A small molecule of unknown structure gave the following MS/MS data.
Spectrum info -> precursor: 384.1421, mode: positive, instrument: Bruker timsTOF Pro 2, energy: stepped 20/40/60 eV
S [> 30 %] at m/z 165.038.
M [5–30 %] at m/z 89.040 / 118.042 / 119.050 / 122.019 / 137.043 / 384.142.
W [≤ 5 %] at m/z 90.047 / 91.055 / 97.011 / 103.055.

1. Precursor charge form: [M+H]+
2. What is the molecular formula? C17H25N3O3S2
3. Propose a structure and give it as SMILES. CSCc1cccc(C(=O)N2CCN(S(=O)(=O)N3CCCC3)CC2)c1
